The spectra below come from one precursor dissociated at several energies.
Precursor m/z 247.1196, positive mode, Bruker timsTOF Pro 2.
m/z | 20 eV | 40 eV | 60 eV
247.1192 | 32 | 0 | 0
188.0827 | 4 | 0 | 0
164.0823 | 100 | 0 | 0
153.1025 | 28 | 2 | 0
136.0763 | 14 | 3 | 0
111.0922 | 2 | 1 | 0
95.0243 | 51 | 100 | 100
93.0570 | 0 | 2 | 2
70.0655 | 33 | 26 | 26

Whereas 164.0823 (C8H10N3O+) is the most intense fragment under gentle conditions, 95.0243 (C4H3N2O+) prevails under harsh ones.
adduct	[M+H]+
fragments	164.0823 C8H10N3O+, 153.1025 C8H13N2O+, 136.0763 C8H10NO+, 95.0243 C4H3N2O+, 70.0655 C4H8N+
formula	C12H14N4O2
smiles	Cc1cc(C2CCCN2C(=O)c2cc[nH]n2)no1
name	5-methyl-3-[1-(1H-pyrazole-3-carbonyl)pyrrolidin-2-yl]-1,2-oxazole
